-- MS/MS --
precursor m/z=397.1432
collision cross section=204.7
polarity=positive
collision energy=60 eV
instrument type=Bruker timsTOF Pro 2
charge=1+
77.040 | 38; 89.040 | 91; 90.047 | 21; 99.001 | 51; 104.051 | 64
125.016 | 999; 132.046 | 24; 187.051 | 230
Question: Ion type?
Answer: [M+H]+
Question: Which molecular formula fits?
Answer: C21H21ClN4O2
Question: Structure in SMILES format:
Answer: O=C(c1nn(-c2ccccc2)cc1O)N1CCN(Cc2ccc(Cl)cc2)CC1
